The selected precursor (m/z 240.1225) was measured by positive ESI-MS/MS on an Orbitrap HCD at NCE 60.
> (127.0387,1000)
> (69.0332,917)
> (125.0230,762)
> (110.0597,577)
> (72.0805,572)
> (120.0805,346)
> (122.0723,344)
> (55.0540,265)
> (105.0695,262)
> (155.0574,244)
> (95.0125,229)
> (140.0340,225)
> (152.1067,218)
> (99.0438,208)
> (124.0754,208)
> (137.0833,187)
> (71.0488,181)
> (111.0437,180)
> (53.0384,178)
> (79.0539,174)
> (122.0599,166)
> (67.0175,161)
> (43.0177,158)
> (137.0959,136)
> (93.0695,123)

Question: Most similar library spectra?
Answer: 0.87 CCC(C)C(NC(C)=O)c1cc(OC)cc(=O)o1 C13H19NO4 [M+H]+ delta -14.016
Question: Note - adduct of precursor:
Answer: [M+H]+
Question: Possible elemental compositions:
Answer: C7H18ClN5O2 (+1.3 ppm), C6H18N5O3P (+2.1 ppm), C12H17NO4 (-2.2 ppm); 5 CHNOPSFCl formulas within 5 ppm
Question: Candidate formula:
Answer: C12H17NO4
Question: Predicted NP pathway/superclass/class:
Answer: Polyketides > Cyclic polyketides > 2-pyrone derivatives
Question: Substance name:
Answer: Campyrone C
Question: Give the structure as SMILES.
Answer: C(NC(C)=O)(c1cc(OC)cc(=O)o1)C(C)C
